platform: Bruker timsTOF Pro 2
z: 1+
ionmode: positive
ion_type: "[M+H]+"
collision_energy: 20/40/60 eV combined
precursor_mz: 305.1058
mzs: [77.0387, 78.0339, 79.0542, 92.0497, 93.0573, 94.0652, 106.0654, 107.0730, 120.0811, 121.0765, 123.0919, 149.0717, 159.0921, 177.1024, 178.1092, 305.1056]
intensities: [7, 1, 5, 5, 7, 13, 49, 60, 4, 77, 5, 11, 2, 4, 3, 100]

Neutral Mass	304.0979
Precursor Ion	C16H18ClN2O2+
Fragments	121.0765 C7H9N2+, 107.0730 C7H9N+, 106.0654 C7H8N+
Diagnostic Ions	77.0387 = phenyl
Formula	C16H17ClN2O2
Rdbe	9
Groups	amide, benzene ring, pyridine, aryl chloride
Smiles	c1cc(Cl)ccc1OCCC(=O)NCc1ccc(C)nc1
Name	3-(4-chlorophenoxy)-N-[(6-methylpyridin-3-yl)methyl]propanamide
